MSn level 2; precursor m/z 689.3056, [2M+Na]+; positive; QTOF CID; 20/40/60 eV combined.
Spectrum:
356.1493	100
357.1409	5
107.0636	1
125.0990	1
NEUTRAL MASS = 333.1590
PRECURSOR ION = C38H38N10NaO2+
FRAGMENTS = 356.1493 C19H19N5NaO+
FORMULA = C19H19N5O
RDBE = 13
GROUPS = amide; benzene ring; imidazole
SMILES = Cc1cccc(CN(C(=O)c2ccc(-n3ccnc3)nn2)C2CC2)c1
NAME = N-cyclopropyl-6-(1H-imidazol-1-yl)-N-[(3-methylphenyl)methyl]pyridazine-3-carboxamide
